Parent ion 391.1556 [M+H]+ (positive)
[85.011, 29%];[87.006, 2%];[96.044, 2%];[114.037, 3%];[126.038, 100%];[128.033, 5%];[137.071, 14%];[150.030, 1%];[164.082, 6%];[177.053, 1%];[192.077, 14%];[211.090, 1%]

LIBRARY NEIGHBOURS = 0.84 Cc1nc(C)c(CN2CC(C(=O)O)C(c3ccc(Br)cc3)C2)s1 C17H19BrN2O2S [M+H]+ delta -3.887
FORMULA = C17H22N6O3S
FRAGMENTS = 192.077 C9H10N3O2+, 126.038 C6H8NS+
RDBE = 10
SMILES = Cc1nc(CCNC(=O)CCCn2cnc3c2c(=O)n(C)c(=O)n3C)cs1
INSTRUMENT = Bruker timsTOF Pro 2
COLLISION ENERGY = 60 eV
CCS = 188.8
